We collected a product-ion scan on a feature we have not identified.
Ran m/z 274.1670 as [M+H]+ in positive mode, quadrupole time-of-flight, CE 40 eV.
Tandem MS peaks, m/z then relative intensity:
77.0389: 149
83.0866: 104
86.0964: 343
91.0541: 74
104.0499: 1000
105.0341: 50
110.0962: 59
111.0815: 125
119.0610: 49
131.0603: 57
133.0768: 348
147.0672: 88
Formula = C14H19N5O
Smiles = CCC(C)(C)NC(=O)Cn1nnc(-c2ccccc2)n1
